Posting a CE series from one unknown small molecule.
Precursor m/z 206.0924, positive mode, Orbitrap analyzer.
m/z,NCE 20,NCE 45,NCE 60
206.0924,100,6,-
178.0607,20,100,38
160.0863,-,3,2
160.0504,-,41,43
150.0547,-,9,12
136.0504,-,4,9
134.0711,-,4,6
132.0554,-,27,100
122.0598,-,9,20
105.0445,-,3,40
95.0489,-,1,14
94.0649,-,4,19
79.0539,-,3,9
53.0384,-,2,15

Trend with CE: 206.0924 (C10H12N3O2+) dominant early, 132.0554 (C7H6N3+) dominant late.
Q: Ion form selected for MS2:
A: [M+H]+
Q: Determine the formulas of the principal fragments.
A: 178.0607 C8H8N3O2+, 160.0504 C8H6N3O+, 132.0554 C7H6N3+
Q: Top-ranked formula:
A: C10H11N3O2
Q: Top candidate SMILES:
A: CCn1ncc2cc(C(=O)O)c(C)nc21
